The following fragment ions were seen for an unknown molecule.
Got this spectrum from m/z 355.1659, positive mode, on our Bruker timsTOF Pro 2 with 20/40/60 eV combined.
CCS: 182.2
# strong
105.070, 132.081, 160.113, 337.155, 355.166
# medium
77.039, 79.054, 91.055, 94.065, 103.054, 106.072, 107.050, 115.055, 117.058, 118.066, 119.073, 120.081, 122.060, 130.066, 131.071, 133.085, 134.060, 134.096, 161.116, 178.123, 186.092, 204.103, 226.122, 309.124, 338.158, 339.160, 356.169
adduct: [M+H]+
neutral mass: 354.1580
precursor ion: C20H23N2O4+
fragments: 337.155 C20H21N2O3+, 160.113 C11H14N+, 132.081 C9H10N+, 130.066 C9H8N+, 105.070 C8H9+
neutral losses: H2O (water) to 337.155
diagnostic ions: 91.055 = benzyl/tropylium
formula: C20H22N2O4
rdbe: 11
groups: amide, phenol, carbamate, benzene ring
name: N-(2-hydroxy-5-methylphenyl)-2-(2-oxo-1,3-oxazinan-3-yl)-3-phenylpropanamide
smiles: Cc1ccc(O)c(NC(=O)C(Cc2ccccc2)N2CCCOC2=O)c1
